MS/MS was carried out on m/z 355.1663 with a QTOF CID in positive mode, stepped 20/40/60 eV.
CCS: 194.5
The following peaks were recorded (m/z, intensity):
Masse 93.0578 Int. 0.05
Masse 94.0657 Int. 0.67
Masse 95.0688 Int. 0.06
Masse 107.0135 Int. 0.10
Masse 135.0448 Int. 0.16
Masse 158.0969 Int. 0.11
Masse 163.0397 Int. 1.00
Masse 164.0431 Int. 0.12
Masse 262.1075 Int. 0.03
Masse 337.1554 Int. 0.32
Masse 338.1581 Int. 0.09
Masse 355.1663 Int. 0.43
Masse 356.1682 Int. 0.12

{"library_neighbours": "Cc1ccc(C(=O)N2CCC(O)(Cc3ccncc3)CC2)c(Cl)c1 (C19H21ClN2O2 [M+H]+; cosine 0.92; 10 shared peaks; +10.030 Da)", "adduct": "[M+H]+", "candidate_formulas": "C16H29F2O2PS (-1.0 ppm), C10H23FN8O3S (-2.2 ppm), C20H22N2O4 (+3.0 ppm), C18H24F2N2OS (+3.6 ppm), C9H23F4N6O2P (+9.6 ppm); 65 CHNOPSFCl formulas within 10 ppm", "formula": "C20H22N2O4", "fragments": "337.1554 C20H21N2O3+, 262.1075 C14H16NO4+, 163.0397 C9H7O3+, 158.0969 C11H12N+, 135.0448 C8H7O2+, 107.0135 C6H3O2+, 94.0657 C6H8N+, 93.0578 C6H7N+", "rdbe": "11", "smiles": "O=C(c1ccc2c(c1)OCCO2)N1CCC(O)(Cc2ccncc2)CC1"}
